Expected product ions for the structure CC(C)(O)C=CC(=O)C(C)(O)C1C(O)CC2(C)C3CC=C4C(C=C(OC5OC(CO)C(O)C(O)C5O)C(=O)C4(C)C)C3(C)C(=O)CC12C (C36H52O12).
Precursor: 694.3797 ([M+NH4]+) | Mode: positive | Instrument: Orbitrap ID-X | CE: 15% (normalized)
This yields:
113.0594 [0.03] 139.0750 [0.09] 333.2054 [0.03] 341.2116 [0.06] 385.2008 [0.03] 461.2656 [0.03] 479.2791 [0.28] 497.2898 [1.00] 515.3010 [0.20]
